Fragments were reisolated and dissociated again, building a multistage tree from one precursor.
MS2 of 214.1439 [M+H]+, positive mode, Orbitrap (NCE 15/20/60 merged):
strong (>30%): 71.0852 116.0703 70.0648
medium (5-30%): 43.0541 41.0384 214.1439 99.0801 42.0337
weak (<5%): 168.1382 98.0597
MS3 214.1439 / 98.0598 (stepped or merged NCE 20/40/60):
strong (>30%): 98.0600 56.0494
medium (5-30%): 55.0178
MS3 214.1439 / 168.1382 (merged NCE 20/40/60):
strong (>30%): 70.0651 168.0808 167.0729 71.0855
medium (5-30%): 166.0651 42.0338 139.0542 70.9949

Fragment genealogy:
C11H20NO3+, minus C6H12O2 gives C5H8NO+
C11H20NO3+, minus CH2O2 gives C10H18NO+
What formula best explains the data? C11H19NO3
Enter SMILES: CC(C)C(C)C(=O)NC1(C(=O)O)CCC1
